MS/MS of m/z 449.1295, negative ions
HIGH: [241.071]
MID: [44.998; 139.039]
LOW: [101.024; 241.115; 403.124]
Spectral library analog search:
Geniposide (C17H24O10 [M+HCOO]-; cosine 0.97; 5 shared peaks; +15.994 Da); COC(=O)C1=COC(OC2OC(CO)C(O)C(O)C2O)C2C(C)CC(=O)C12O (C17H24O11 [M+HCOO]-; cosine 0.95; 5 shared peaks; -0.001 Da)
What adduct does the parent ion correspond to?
[M+HCOO]-
Formula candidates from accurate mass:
C23H26Cl2O2 (+0.8 ppm), C11H25N4O10P (+1.2 ppm), C17H24O11 (-1.4 ppm), C19H24ClF3N2S (+3.0 ppm), C13H27Cl2FN6OS (-3.8 ppm); 85 CHNOPSFCl formulas within 5 ppm
What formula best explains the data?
C17H24O11
Annotated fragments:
241.071 C11H13O6-; 139.039 C7H7O3-; 44.998 CHO2-
Any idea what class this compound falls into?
Lipids and lipid-like molecules > Prenol lipids > Terpene glycosides
Biosynthetic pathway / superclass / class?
Terpenoids > Monoterpenoids
Output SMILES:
C1(OC2OC=C(C(=O)OC)C3C(O)C=C(CO)C23)OC(CO)C(O)C(O)C1O
Record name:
Feretoside
Taxa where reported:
Gardenia jasminoides, Mussaenda pubescens, Rothmannia macrophylla, Rothmannia globosa and 7 more
Instrument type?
Orbitrap ID-X
Which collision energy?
NCE 20
